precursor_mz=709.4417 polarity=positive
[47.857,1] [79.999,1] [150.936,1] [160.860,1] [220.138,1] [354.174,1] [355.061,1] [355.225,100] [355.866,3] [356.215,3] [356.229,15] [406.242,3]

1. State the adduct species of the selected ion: [2M+H]+
2. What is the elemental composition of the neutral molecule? C19H26N6O
3. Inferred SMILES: CCN1CCOC(CNc2nc3ccccc3n2C)C1c1ccnn1C
4. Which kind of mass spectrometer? Bruker timsTOF Pro 2
5. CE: 20 eV
6. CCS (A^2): 249.2
